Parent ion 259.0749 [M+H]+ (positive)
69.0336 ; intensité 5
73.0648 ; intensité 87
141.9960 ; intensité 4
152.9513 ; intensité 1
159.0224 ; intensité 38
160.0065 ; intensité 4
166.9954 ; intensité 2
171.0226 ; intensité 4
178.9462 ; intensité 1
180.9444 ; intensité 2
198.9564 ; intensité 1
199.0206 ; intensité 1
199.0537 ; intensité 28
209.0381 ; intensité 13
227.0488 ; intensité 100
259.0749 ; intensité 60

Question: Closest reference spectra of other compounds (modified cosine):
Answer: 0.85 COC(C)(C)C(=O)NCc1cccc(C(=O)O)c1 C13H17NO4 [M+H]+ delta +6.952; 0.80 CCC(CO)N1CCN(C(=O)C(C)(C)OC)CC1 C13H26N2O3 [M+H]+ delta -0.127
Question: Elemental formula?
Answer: C10H14N2O4S
Question: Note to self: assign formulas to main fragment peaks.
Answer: 227.0488 C9H11N2O3S+, 159.0224 C5H7N2O2S+, 73.0648 C4H9O+
Question: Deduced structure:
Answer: COC(C)(C)C(=O)NCc1nc(C(=O)O)cs1
Question: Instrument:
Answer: Orbitrap ID-X
Question: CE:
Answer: 15% (normalized)
